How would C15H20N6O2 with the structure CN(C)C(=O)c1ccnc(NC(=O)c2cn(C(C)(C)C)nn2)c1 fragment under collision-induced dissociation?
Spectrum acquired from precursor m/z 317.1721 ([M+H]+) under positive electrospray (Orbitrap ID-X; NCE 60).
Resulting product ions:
MEDIUM (5-30%) at m/z 72.0442 [C3H6NO+] / 105.0446 [C6H5N2+] / 119.0603 [C7H7N2+] / 132.0556 [C7H6N3+] / 133.0396 [C7H5N2O+] / 148.0870 [C8H10N3+] / 149.0710 [C8H9N2O+] / 167.0817 / 178.0977.
TALL (above 30% of base peak) at m/z 57.0698 [C4H9+] / 58.0286 [C2H4NO+] / 176.0821 [C9H10N3O+].
